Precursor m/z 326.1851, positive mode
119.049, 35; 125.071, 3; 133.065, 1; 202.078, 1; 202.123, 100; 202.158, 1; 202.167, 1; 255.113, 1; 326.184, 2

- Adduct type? [M+H]+
- So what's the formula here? C19H23N3O2
- Which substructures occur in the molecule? amide; benzene ring; piperidine; pyrimidine
- Molecular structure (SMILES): Cc1cc(C)nc(OC2CCCN(C(=O)c3ccccc3C)C2)n1
- Which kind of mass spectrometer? Orbitrap ID-X
- Which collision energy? NCE 20%
